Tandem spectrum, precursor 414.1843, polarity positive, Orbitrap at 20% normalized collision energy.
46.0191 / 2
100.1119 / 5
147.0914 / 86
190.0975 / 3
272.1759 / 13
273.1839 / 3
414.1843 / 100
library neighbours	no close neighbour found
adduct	[M+H]+
formula	C22H27N3O3S
smiles	C1CCC(NC(=O)Nc2ccc3c(c2)CCCN3S(=O)(=O)c2ccccc2)CC1
